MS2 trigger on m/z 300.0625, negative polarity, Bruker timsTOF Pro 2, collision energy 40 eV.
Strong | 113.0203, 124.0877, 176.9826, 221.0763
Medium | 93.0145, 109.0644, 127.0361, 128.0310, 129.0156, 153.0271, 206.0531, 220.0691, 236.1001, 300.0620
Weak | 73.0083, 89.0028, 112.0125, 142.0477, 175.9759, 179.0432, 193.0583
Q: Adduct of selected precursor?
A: [M-H]-
Q: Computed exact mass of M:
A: 301.0697
Q: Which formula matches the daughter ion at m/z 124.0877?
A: C6H10N3-
Q: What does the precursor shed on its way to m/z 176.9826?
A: C6H9N3
Q: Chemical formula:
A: C12H13F2N3O2S
Q: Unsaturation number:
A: 7
Q: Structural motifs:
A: sulfonamide, benzene ring, pyrazole, aryl fluoride
Q: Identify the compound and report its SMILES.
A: Cc1nn(C)c(NS(=O)(=O)c2cc(F)cc(F)c2)c1C
